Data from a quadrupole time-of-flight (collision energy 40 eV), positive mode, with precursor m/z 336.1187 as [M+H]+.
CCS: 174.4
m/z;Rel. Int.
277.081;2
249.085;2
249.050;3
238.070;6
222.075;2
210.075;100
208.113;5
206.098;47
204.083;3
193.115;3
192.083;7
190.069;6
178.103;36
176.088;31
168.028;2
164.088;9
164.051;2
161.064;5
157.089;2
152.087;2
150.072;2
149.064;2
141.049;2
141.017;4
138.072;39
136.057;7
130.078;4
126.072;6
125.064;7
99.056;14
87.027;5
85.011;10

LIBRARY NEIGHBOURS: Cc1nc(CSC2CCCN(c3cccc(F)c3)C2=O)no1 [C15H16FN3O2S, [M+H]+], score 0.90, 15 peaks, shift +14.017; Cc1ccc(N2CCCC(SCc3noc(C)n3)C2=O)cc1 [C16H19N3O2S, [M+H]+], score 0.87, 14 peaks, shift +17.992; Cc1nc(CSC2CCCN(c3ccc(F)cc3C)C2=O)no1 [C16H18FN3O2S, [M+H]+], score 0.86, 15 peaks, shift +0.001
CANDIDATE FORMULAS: C16H18FN3O2S (+3.1 ppm), C9H23Cl2N5O4 (-3.8 ppm), C13H22FN3O2S2 (-6.9 ppm), C9H19F2N3O8 (-7.8 ppm), C10H19Cl2N9 (-7.8 ppm); 69 CHNOPSFCl formulas within 10 ppm
FORMULA: C16H18FN3O2S
GROUPS: lactam, thioether, benzene ring, aryl fluoride
SMILES: Cc1ccc(F)c(N2CCCC(SCc3noc(C)n3)C2=O)c1
